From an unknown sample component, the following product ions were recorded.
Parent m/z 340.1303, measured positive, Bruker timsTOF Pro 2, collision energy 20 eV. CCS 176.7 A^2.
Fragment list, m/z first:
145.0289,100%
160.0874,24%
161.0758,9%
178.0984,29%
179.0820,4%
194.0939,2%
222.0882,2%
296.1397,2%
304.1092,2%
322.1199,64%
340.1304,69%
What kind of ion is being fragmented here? [M+H]+
Molecular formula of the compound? C18H17N3O4
Structure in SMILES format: O=C(O)c1cn[nH]c1C1CCCCN1C(=O)c1coc2ccccc12
